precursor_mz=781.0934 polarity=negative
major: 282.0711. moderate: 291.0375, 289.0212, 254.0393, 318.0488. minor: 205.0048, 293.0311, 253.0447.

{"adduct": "[2M-H]-", "formula": "C16H14ClN5O3S", "groups": "carboxylic acid, thiophene, pyrimidine", "smiles": "O=C(O)Cn1cc(C=C(Cl)c2nc3sc4c(c3c(=O)[nH]2)CCCC4)nn1", "instrument": "Bruker timsTOF Pro 2", "collision_energy": "60 eV", "ccs": "262.6"}
